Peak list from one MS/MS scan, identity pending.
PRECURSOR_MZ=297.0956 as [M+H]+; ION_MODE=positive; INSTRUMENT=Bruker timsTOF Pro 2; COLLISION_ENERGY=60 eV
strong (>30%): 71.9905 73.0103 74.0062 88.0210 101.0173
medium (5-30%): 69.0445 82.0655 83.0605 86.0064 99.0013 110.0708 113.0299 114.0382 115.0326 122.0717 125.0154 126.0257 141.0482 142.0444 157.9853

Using [M+H]+, the arithmetic 297.0956 - 1.0073 gives 296.0883 Da for M.
There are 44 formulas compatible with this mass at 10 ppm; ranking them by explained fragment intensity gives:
C11H16N6S2 +1.8 ppm, 100%
C10H18ClFN4OS +3.2 ppm, 100%
C9H18FN4O2PS +3.8 ppm, 100%
C8H14F2N6O2S +5.5 ppm, 100%
C13H14F2N4S -8.1 ppm, 100%
Coverage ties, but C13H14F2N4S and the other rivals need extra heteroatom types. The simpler C11H16N6S2 is right (+1.8 ppm; RDBE 7).
How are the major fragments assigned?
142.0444 C5H8N3S+, loss of C6H9N3S
141.0482 C6H9N2S+, loss of C5H8N4S
126.0257 C5H6N2S+, loss of C6H11N4S
101.0173 C3H5N2S+, loss of C8H12N4S
82.0655 C5H8N+, loss of C6H9N5S2
Verdict: (2R)-2-methyl-1,4-bis(3-methyl-1,2,4-thiadiazol-5-yl)piperazine, formula C11H16N6S2, SMILES C1C(C)N(c2nc(C)ns2)CCN1c1nc(C)ns1.
